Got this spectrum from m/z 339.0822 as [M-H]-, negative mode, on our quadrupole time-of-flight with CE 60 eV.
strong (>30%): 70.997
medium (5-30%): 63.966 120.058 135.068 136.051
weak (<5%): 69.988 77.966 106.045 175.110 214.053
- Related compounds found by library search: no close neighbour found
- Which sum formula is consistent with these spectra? C15H20N2O3S2
- Structure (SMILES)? c1(C)cc(S(=O)(=O)NCc2sc(C)nc2C)c(C)cc1OC
